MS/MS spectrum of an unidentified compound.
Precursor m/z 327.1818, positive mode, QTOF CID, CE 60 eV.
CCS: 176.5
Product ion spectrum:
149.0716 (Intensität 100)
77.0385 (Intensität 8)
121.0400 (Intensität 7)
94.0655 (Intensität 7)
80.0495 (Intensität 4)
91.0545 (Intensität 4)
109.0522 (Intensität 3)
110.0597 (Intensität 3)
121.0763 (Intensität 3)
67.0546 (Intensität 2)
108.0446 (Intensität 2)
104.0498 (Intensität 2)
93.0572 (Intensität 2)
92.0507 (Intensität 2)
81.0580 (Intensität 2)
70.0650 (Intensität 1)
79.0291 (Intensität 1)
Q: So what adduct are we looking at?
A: [M+H]+
Q: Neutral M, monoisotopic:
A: 326.1743
Q: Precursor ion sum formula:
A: C18H23N4O2+
Q: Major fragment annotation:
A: 149.0716 C8H9N2O+, 121.0400 C6H5N2O+, 77.0385 C6H5+
Q: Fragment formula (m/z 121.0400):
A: C6H5N2O+
Q: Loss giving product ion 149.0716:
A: C10H14N2O
Q: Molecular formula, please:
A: C18H22N4O2
Q: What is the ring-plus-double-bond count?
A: 10
Q: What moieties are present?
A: amide, pyridine, pyrrolidine, pyrazole
Q: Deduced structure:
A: O=C(c1[nH]nc2c1CCCC2)N1CCC(OCc2ccncc2)C1
